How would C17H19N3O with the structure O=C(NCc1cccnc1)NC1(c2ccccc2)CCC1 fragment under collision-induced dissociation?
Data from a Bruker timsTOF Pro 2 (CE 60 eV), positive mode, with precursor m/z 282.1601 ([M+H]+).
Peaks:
Major:
93.0576 [C6H7N+] / 135.0558 [C7H7N2O+]
Moderate:
92.0497 [C6H6N+]
Minor:
80.0497 [C5H6N+] / 91.0547 [C7H7+] / 103.0547 [C8H7+] / 107.0612 [C6H7N2+]
